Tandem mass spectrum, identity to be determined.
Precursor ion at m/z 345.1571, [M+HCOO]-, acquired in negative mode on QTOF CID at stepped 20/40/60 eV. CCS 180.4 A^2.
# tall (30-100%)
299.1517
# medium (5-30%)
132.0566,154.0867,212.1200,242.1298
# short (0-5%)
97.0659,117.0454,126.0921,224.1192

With [M+HCOO]- as the ion type, we get M = 345.1571 - 44.9982 = 300.1589.
The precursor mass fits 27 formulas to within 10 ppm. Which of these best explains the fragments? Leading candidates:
C16H20N4O2 +0.9 ppm, 100%
C9H20N10S -1.4 ppm, 100%
C11H21ClN8 +3.8 ppm, 100%
Tie-break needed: C16H20N4O2 = C9H20N10S on fragment coverage. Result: C16H20N4O2 (+0.9 ppm, RDBE 9).
Explained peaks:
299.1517 C16H19N4O2-, loss of formic acid from the adduct (CH2O2)
242.1298 C14H16N3O-, loss of C3H5NO3
224.1192 C14H14N3-, loss of C3H7NO4
212.1200 C13H14N3-, loss of C4H7NO4
154.0867 C8H12NO2-, loss of C9H9N3O2
132.0566 C7H6N3-, loss of C10H15NO4
126.0921 C7H12NO-, loss of C10H9N3O3
Give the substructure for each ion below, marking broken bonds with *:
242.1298 *C12CCOCC1CN(c1cc(C)ncc1C#N)C2
132.0566 *N(*)c1cc(C)ncc1C#N
126.0921 *N1CC2COCCC2(*)C1
Candidate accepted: CNC(=O)C12CCOCC1CN(c1cc(C)ncc1C#N)C2, C16H20N4O2.
